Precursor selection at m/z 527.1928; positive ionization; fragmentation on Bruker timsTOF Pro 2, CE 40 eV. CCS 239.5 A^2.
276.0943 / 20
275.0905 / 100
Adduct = [2M+Na]+
Neutral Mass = 252.1011
Formula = C14H12N4O
Fragments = 275.0905 C14H12N4NaO+
